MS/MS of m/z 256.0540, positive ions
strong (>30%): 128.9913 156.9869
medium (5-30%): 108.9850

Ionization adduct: [M+H-CH3OH]+. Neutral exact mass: 287.0724. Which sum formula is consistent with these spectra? C13H15ClFNO3. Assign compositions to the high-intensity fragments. 156.9869 C7H3ClFO+; 128.9913 C6H3ClF+. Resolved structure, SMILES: O=C(OC)C(C)(C)CNC(=O)c1cccc(F)c1Cl. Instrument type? Bruker timsTOF Pro 2. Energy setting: 40 eV. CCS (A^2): 160.0.
